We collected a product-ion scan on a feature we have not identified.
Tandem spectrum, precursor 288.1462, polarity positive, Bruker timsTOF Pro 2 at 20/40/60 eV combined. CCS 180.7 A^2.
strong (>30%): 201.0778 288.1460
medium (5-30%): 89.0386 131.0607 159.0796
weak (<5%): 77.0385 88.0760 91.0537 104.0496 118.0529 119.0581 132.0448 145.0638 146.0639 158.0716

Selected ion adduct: [M+H]+
In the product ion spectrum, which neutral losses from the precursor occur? C4H9NO (morpholine) to 201.0778
Empirical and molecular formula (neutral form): C14H17N5O2
Give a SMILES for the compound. O=C(NCc1ccc(-n2cncn2)cc1)N1CCOCC1
Name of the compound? N-{[4-(1H-1,2,4-triazol-1-yl)phenyl]methyl}morpholine-4-carboxamide
